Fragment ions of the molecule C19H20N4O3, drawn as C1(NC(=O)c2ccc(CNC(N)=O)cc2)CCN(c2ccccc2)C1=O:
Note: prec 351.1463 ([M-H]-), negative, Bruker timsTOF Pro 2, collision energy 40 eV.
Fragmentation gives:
strong (>30%): 116.0499 [C8H6N-] 149.0715 [C8H9N2O-] 175.0873 [C10H11N2O-] 199.0622 218.0925
medium (5-30%): 148.0768 [C9H10NO-] 173.0698 201.0678 [C11H9N2O2-] 203.0824 218.0995 246.0899 [C12H12N3O3-] 308.1398
CCS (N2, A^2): 198.4
